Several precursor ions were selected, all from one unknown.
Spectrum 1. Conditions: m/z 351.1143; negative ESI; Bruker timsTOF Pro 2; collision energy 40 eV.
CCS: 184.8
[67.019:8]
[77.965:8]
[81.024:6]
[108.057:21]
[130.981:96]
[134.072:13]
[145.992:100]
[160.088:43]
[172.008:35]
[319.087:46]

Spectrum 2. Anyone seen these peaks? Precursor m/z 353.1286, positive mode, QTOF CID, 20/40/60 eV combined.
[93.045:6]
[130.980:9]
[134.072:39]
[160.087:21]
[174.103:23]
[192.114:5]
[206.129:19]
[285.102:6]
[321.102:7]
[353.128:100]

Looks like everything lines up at 352.1216 from 351.1143 as [M-H]-, 352.1213 from 353.1286 as [M+H]+ neutral.
Anyone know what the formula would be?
C15H20N4O4S
Formula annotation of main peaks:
from the [M-H]- precursor, 319.087 C14H15N4O3S-, 172.008 C6H6NO3S-, 160.088 C9H10N3-, 145.992 C4H4NO3S-, 130.981 C4H3O3S-
Resolved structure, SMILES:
COC1CC(CNS(=O)(=O)c2ccco2)N(c2cc(C)ncn2)C1
Name:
N-{[(2S,4S)-4-methoxy-1-(6-methylpyrimidin-4-yl)pyrrolidin-2-yl]methyl}furan-2-sulfonamide
